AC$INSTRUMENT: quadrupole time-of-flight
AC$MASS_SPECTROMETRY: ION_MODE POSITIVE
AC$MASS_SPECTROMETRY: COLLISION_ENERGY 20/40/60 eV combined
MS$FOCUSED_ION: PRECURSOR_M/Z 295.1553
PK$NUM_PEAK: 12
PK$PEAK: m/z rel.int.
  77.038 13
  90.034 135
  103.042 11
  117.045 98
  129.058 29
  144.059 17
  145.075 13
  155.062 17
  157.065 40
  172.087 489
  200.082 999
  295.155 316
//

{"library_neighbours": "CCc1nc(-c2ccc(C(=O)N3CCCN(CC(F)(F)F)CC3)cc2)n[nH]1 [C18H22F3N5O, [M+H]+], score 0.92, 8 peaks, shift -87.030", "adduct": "[M+H-H2O]+", "formula": "C17H20N4O2", "fragments": "200.082 C11H10N3O+, 172.087 C10H10N3+, 157.065 C11H9O+, 90.034 C6H4N+", "smiles": "CCc1nc(-c2ccc(C(=O)N3CC(O)C4(CC4)C3)cc2)n[nH]1", "name": "5-[4-(5-ethyl-1H-1,2,4-triazol-3-yl)benzoyl]-5-azaspiro[2.4]heptan-7-ol"}
